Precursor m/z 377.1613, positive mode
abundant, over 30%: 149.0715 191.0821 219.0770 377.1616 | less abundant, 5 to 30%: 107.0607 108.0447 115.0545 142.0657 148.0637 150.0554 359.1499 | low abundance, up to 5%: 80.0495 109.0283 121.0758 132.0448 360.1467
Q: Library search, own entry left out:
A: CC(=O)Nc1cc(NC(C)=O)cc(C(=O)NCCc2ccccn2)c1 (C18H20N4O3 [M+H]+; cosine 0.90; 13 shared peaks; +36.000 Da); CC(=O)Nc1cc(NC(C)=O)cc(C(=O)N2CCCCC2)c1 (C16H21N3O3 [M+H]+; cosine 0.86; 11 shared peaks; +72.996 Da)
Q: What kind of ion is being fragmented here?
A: [M+H]+
Q: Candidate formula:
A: C21H20N4O3
Q: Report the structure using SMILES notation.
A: CC(=O)Nc1cc(NC(C)=O)cc(C(=O)NCc2nccc3ccccc23)c1
Q: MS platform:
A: Bruker timsTOF Pro 2
Q: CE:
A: stepped 20/40/60 eV
Q: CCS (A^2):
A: 200.4
